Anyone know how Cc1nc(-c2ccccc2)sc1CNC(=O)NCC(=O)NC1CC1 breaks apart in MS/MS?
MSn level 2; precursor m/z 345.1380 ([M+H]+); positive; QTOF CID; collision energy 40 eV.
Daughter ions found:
85.0112 9
104.0503 2
141.0665 2 C6H9N2O2+
176.0538 24 C10H10NS+
188.0538 100 C11H10NS+
190.0490 5
231.0593 63 C12H11N2OS+
233.0549 3
